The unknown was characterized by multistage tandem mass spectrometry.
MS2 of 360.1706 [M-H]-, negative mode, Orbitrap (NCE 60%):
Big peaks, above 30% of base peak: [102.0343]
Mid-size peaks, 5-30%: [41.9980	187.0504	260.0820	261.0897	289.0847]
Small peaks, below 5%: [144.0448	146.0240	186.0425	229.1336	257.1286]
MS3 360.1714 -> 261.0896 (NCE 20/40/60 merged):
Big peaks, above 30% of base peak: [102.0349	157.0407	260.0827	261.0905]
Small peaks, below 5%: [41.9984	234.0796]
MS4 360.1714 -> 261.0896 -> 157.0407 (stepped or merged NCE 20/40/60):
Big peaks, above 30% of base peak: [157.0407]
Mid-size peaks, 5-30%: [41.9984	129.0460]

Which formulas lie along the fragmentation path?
C22H22N3O2- -(C6H11O)-> C16H11N3O- -(C7H6N)-> C9H5N2O-
1. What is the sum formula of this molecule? C22H23N3O2
2. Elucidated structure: CC(C)CCN1C(=O)CCc2cc(NC(=O)c3ccc(C#N)cc3)ccc21
